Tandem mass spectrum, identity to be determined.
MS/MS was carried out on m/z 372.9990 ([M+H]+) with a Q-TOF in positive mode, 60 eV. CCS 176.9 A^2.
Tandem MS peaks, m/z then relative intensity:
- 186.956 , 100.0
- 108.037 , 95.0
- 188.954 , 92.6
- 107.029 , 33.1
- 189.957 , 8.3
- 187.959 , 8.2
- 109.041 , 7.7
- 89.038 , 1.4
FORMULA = C17H10BrFN2O2
SMILES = O=c1c2oc3ccccc3c2ncn1Cc1ccc(Br)cc1F
